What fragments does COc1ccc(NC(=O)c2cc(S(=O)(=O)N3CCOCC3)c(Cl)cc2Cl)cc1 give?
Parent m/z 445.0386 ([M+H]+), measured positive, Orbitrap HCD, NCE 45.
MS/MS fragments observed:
Dominant at m/z 267.9926 / 294.0085.
Intermediate at m/z 86.0598 / 87.0675 / 325.9981 / 171.9477 / 113.1071 / 57.0573.
